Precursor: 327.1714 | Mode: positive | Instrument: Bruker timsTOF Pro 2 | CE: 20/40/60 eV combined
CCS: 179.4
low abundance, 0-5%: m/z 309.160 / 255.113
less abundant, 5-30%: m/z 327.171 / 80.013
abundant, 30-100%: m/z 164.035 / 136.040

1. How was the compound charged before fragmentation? [M+H]+
2. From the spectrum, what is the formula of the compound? C19H22N2O3
3. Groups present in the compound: amide; benzene ring; pyridine
4. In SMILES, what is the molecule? Cc1ccc(N(CC(C)C)C(=O)c2ccc3c(n2)OCCO3)cc1
